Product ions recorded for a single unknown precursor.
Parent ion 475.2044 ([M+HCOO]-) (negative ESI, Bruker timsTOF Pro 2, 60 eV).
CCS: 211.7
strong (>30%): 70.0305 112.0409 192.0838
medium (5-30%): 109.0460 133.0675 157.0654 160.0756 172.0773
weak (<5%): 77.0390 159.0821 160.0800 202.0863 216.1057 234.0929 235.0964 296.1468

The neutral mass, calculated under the [M+HCOO]- assumption, is 475.2044 - 44.9982 = 430.2062 Da.
Accurate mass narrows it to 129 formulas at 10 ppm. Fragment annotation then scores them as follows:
C20H27FN8S -0.3 ppm, 100%
C19H29ClF2N6O +0.6 ppm, 100%
C27H27FN2O2 +1.3 ppm, 99%
C24H28F2N2O3 -1.4 ppm, 100%
C17H25F3N8O2 +2.2 ppm, 100%
NOTE: C27H27FN2O2 and C20H27FN8S tie on coverage -> reporting C27H27FN2O2 (+1.3 ppm, RDBE 15)
Fragment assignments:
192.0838 C11H11FNO-, loss of C17H17NO3
172.0773 C11H10NO-, loss of C17H18FNO3
112.0409 C5H6NO2-, loss of C23H22FNO2
109.0460 C7H6F-, loss of C21H22N2O4
70.0305 C3H4NO-, loss of C25H24FNO3
Possible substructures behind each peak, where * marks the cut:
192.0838 *CC(*)C(=O)NCCc1ccc(F)cc1
172.0773 *C1CCC(=O)N(*)C1c1ccccc1
109.0460 *Cc1ccc(F)cc1
70.0305 *CCNC(*)=O
Hence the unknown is c1cccc(C2C(C(=O)NCCc3ccc(F)cc3)CCC(=O)N2Cc2ccccc2)c1, corresponding to C27H27FN2O2.
The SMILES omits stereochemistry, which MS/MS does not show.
